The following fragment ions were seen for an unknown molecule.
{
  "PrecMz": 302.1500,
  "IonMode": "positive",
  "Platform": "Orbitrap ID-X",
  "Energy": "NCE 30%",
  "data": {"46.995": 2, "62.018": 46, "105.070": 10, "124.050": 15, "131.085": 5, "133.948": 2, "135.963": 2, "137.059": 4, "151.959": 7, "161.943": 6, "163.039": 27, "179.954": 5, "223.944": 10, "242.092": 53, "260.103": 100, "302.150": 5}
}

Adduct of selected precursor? [M+H]+. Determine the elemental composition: C16H19N3O3. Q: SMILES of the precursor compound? Cc1cc(NC(=O)c2ccc3c(c2)OCCO3)n(C(C)C)n1.
